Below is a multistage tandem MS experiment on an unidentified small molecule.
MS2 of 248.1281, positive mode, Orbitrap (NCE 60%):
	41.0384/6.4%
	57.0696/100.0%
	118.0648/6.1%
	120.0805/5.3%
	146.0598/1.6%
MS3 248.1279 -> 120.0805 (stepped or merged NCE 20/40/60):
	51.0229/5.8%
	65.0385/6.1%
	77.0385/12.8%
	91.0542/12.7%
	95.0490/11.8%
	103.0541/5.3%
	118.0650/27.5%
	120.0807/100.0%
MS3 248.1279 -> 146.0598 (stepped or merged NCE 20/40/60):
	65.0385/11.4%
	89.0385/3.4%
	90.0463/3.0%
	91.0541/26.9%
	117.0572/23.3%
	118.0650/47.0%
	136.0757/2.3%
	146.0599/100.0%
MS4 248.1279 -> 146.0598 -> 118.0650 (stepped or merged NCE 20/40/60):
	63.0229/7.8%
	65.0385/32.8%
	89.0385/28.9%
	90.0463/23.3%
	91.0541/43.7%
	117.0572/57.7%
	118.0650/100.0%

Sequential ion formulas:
C14H18NO3+ -(C6H8O3)-> C8H10N+
C14H18NO3+ -(C5H10O2)-> C9H8NO+ -(CO)-> C8H8N+
1. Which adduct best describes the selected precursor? [M+H]+
2. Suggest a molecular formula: C14H17NO3
3. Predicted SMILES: c12ccc(C(=O)O)cc1CCN2C(=O)C(C)(C)C
